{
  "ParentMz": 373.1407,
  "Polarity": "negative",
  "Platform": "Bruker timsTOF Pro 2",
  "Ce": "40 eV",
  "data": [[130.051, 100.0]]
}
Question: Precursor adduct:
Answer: [M-H]-
Question: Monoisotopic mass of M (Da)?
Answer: 374.1478
Question: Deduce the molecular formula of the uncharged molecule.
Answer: C19H22N2O6
Question: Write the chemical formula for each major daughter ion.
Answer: 130.051 C5H8NO3-
Question: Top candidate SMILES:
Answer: Cc1noc(C)c1COc1ccc(CC(=O)N2CCOC(C(=O)O)C2)cc1
